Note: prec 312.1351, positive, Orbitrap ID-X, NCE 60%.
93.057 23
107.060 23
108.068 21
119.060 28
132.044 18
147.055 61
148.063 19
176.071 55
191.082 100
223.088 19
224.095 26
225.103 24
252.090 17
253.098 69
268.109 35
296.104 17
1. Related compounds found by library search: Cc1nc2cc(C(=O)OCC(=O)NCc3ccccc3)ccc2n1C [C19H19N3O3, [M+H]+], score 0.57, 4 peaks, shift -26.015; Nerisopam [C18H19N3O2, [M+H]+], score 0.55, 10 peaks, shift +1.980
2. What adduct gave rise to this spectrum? [M+H]+
3. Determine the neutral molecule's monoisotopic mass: 311.1270
4. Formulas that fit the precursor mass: C10H23ClN5O2P (+0.1 ppm), C12H20F3N3OS (-0.3 ppm), C15H22NO4P (-2.6 ppm), C17H17N3O3 (+2.7 ppm), C11H19F2N3O5 (-4.7 ppm); 17 CHNOPSFCl formulas within 5 ppm
5. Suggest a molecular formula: C17H17N3O3
6. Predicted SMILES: O=C1Cc2cc(OC)c(OC)cc2C(c2ccc(N)cc2)=NN1
7. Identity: CFM-2
